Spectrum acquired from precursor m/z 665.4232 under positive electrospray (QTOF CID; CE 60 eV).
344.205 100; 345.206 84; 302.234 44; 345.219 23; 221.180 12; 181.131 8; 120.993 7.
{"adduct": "[2M+Na]+", "neutral_mass": "321.2165", "formula": "C16H27N5O2", "fragments": "181.131 C8H18N2NaO+", "smiles": "CC1C(N(C)CCO)CCN1C(=O)NC1CCCn2nccc21"}
